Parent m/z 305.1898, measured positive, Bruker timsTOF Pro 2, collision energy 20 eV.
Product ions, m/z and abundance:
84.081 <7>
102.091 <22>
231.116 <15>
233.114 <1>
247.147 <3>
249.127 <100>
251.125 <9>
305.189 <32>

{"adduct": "[M+H]+", "formula": "C14H28N2O3S", "smiles": "CC1(C)CC(NCC2CCN(S(C)(=O)=O)C2)C(C)(C)O1"}
